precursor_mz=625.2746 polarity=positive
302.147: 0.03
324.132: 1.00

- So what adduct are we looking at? [2M+Na]+
- Exact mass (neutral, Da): 301.1426
- Write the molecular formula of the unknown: C16H19N3O3
- Assigned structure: CC(=O)NCCC(=O)Nc1ccc(-c2nc(C)c(C)o2)cc1
- Instrument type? Bruker timsTOF Pro 2
- Collision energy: 40 eV
- Collision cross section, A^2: 247.2
